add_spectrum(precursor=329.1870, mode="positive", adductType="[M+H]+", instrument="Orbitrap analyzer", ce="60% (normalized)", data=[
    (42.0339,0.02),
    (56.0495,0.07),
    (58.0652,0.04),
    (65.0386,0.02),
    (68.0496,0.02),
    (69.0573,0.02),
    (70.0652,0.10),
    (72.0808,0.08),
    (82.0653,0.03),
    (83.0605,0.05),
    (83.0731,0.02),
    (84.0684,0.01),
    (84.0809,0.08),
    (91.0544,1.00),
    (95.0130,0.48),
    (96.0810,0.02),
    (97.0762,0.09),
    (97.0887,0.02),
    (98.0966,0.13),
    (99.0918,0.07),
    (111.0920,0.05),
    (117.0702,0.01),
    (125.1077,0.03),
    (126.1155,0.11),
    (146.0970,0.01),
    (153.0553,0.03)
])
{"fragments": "98.0966 C6H12N+; 95.0130 C5H3O2+; 91.0544 C7H7+", "diagnostic_ions": "91.0544 = benzyl/tropylium", "formula": "C19H24N2O3", "rdbe": "9", "groups": "ester, tertiary amine, benzene ring, piperazine, furan", "smiles": "CC(CN1CCN(Cc2ccccc2)CC1)OC(=O)c1ccco1"}
